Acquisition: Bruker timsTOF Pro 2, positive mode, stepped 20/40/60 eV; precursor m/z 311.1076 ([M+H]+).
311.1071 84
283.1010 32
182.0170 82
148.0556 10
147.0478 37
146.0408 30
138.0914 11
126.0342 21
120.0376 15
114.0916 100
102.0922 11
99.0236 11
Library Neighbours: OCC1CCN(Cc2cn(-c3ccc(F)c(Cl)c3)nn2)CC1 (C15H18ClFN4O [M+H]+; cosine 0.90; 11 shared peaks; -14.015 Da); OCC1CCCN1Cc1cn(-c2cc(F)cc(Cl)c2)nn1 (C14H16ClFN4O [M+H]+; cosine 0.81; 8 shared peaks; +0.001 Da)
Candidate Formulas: C11H19FN2O5S (+1.5 ppm), C14H16ClFN4O (+2.1 ppm), C14H18F4OS (-3.6 ppm); 53 CHNOPSFCl formulas within 10 ppm
Formula: C14H16ClFN4O
Fragments: 114.0916 C6H12NO+; 102.0922 C5H12NO+
Smiles: OCC1CCCN1Cc1cn(-c2ccc(F)c(Cl)c2)nn1
